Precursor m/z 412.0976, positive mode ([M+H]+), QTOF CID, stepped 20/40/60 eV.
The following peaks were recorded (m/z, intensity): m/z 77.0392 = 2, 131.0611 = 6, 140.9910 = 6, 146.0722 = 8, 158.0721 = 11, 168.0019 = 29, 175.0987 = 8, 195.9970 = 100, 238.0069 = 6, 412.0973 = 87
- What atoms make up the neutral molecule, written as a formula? C20H15ClFN5O2
- Unsaturation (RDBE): 15
- Structural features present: amide; benzene ring; aryl fluoride; aryl chloride
- Which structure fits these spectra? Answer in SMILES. Cc1onc(-c2c(F)cccc2Cl)c1C(=O)NCc1nncn1-c1ccccc1
